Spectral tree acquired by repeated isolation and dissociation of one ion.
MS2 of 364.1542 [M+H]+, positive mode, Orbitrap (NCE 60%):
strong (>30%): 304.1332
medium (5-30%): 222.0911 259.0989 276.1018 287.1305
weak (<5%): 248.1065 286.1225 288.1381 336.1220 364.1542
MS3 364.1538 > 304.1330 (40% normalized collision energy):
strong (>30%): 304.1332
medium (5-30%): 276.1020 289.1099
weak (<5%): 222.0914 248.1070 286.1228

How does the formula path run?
C22H22NO4+ -(C2H4O2)-> C20H18NO2+
Molecular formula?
C22H21NO4
Structure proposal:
COC(=O)C(O)c1c(C)nc2ccccc2c1-c1ccc2c(c1)CCCO2
